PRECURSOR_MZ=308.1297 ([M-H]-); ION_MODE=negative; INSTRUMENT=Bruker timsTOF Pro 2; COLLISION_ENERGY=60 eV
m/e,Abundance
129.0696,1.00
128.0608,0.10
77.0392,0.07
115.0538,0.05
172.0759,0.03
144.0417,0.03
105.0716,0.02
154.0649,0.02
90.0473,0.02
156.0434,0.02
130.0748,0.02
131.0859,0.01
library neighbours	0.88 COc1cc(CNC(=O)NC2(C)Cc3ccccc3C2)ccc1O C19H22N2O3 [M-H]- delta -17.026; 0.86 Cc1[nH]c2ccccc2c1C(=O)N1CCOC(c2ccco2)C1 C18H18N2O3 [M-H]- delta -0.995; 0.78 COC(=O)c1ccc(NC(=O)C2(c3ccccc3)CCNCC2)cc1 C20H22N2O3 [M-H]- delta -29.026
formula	C19H19NO3
groups	carboxylic acid, amide, benzene ring
smiles	Cc1cccc(C2(C(=O)NCc3ccc(C(=O)O)cc3)CC2)c1
name	4-({[1-(3-methylphenyl)cyclopropyl]formamido}methyl)benzoic acid
